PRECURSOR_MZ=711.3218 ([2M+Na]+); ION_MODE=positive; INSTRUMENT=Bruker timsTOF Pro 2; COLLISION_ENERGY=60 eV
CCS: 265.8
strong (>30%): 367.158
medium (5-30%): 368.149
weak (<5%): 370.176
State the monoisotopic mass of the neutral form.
344.1671
Deduce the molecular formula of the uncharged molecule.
C18H24N4OS
